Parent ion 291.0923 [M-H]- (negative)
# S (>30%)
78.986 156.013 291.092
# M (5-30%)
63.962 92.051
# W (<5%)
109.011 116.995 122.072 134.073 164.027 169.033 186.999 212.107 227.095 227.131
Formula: C13H16N4O2S
Fragments: 156.013 C6H6NO2S-, 92.051 C6H6N-, 78.986 CH3O2S-, 63.962 O2S-
Smiles: c1(NCc2ccc(S(C)(=O)=O)nc2)cc(CC)ncn1
Instrument: Orbitrap ID-X
Collision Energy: merged NCE 20/30/45/60
